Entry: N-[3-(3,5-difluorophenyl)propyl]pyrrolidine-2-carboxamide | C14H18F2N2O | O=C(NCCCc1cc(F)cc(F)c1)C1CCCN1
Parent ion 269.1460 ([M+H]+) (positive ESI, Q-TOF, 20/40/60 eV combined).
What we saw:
large [over 30%]: 70.065 269.146 | medium [5 to 30%]: 127.036 | small [up to 5%]: 172.093
